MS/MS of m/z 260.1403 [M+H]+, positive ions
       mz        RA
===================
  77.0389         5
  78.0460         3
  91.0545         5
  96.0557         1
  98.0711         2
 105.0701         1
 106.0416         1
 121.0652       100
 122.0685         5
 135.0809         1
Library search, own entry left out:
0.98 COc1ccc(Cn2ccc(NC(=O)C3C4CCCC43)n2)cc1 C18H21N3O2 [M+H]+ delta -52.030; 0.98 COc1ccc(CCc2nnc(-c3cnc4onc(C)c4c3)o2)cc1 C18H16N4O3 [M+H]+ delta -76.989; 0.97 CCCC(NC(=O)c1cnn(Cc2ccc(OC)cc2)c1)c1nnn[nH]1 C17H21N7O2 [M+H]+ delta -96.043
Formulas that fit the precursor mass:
C13H22ClNO2 (-3.4 ppm), C14H17N3O2 (+3.7 ppm), C9H18ClN7 (+7.0 ppm), C11H21N3O2S (-9.4 ppm); 13 CHNOPSFCl formulas within 10 ppm
So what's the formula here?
C14H17N3O2
Formula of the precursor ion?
C14H18N3O2+
Major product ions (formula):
121.0652 C8H9O+, 91.0545 C7H7+, 77.0389 C6H5+
Any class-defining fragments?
121.0652 = methoxybenzyl, 91.0545 = benzyl/tropylium, 77.0389 = phenyl
Functional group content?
amide, methoxy, benzene ring, pyrazole
Compound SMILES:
COc1ccc(CCC(=O)Nc2cnn(C)c2)cc1
Instrument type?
Bruker timsTOF Pro 2
CE:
40 eV
CCS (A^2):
162.7
